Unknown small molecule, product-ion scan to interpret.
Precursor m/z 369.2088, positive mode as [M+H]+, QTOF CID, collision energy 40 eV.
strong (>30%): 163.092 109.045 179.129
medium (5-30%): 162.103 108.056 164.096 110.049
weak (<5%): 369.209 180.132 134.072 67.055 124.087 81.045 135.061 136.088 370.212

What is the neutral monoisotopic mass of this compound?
368.2012
Annotate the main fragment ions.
179.129 C9H15N4+, 163.092 C11H12F+, 109.045 C7H6F+
Any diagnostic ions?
109.045 = fluorobenzyl
Formula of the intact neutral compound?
C21H25FN4O
Report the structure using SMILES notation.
O=C(NC1CCN(c2cccnn2)CC1)C1(c2ccccc2F)CCCC1
